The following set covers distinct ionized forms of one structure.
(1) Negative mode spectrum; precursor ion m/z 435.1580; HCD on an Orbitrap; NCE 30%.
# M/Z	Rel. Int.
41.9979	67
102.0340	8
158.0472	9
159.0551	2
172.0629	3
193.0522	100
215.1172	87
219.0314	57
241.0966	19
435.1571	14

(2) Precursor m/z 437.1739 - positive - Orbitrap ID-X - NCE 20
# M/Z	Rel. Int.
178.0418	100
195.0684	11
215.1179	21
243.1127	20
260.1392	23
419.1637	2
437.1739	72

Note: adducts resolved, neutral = 436.1653 from 435.1580 as [M-H]-; 436.1666 from 437.1739 as [M+H]+.
Q: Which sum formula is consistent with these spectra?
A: C24H25ClN4O2
Q: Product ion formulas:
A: from the [M+H]+ precursor, 260.1392 C14H18N3O2+; 243.1127 C14H15N2O2+; 215.1179 C13H15N2O+; 195.0684 C10H12ClN2+; 178.0418 C10H9ClN+
Q: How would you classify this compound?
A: Organoheterocyclic compounds > Diazanaphthalenes > Benzodiazines
Q: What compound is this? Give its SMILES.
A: CC(C)Cn1nc(CC(=O)NCCc2c[nH]c3ccc(Cl)cc23)c2ccccc2c1=O
